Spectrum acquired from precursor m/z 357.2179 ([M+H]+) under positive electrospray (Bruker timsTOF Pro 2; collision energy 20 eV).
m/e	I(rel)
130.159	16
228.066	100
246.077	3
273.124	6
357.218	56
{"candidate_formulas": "C21H28N2O3 (+1.8 ppm), C18H32ClF3O (+3.5 ppm), C16H34F2N2S2 (-7.1 ppm), C18H32N2O3S (-7.7 ppm); 42 CHNOPSFCl formulas within 10 ppm", "formula": "C21H28N2O3", "precursor_ion": "C21H29N2O3+", "name": "N-ethyl-N-(2-ethylbutyl)-5-(4-hydroxyphenyl)-6-methyl-2-oxo-1,2-dihydropyridine-3-carboxamide", "smiles": "CCC(CC)CN(CC)C(=O)c1cc(-c2ccc(O)cc2)c(C)[nH]c1=O"}
